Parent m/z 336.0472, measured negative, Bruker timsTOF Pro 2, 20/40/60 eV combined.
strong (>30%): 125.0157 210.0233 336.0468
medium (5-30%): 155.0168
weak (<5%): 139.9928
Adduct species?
[M-H]-
Monoisotopic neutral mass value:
337.0539
Can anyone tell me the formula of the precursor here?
C16H15ClNO3S-
Which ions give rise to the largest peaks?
210.0233 C9H8NO3S-; 155.0168 C7H7O2S-; 125.0157 C7H6Cl-
Fragment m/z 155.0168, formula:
C7H7O2S-
Composition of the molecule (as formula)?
C16H16ClNO3S
Ring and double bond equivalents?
9
State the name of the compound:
2-(4-chlorophenyl)-N-[(4-methanesulfonylphenyl)methyl]acetamide
Proposed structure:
c1cc(S(C)(=O)=O)ccc1CNC(=O)Cc1ccc(Cl)cc1
